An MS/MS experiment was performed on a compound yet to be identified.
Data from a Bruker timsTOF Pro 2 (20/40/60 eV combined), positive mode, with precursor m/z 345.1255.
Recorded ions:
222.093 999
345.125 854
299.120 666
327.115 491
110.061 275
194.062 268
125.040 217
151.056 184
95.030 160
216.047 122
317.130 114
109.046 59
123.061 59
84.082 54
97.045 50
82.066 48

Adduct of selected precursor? [M+H]+
What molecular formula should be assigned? C18H17FN2O4
Candidate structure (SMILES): O=C(O)c1ccc(C(=O)N2CCC(Oc3ccc(F)cc3)CC2)cn1
Can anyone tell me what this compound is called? 5-[4-(4-fluorophenoxy)piperidine-1-carbonyl]pyridine-2-carboxylic acid
